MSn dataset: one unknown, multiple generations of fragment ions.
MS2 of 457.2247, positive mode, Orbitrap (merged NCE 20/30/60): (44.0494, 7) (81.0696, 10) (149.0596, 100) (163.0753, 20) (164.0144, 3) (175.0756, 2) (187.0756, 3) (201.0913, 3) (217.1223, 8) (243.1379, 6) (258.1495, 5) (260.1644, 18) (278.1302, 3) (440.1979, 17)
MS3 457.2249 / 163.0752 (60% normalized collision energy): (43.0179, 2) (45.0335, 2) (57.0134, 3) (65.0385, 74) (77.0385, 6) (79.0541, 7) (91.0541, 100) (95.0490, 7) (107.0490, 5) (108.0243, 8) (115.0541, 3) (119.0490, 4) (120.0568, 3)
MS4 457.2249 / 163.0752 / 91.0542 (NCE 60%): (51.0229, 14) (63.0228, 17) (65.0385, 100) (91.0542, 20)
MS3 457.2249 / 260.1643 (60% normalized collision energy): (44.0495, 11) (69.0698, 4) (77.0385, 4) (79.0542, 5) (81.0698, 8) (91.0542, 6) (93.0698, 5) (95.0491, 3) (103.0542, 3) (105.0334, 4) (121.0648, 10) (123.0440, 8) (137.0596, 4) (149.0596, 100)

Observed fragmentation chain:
C24H30FN4O4+, minus C14H19FN4O2 gives C10H11O2+, minus C3H4O2 gives C7H7+
C24H30FN4O4+, minus C8H8FN3O2 gives C16H22NO2+
{"adduct": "[M+NH4]+", "formula": "C24H26FN3O4", "smiles": "CC1c2cc3c(cc2C2(CCCC2)CN1C(=O)Nc1ccc(F)c(C(N)=O)c1)OCCO3"}
